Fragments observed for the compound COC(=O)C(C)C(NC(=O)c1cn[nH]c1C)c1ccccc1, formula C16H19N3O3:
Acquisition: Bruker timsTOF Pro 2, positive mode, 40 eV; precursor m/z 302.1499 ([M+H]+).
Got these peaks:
strong (>30%): 109.0404 [C5H5N2O+] 121.0655
medium (5-30%): 91.0550 [C7H7+] 106.0659 [C7H8N+] 117.0704 [C9H9+]
weak (<5%): 77.0396 [C6H5+] 83.0609 [C4H7N2+] 105.0706 126.0671 [C5H8N3O+]
Collision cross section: 180.6
